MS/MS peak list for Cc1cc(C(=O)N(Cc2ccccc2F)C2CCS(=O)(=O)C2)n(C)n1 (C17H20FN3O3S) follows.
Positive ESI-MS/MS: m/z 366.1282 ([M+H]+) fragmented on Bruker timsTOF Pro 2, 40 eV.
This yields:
- +++ (> 30 %): 109.045 [C7H6F+]; 123.056 [C6H7N2O+]
- + (≤ 5 %): 83.029
CCS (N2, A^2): 183.1
